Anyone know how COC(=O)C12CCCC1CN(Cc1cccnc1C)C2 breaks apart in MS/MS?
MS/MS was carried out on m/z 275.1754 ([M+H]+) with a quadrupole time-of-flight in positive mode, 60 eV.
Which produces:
strong (>30%): 77.0394 79.0549 106.0658
medium (5-30%): 80.0503 93.0578 108.0814
weak (<5%): 65.0396 81.0709 89.0391 110.0970
CCS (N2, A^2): 164.8
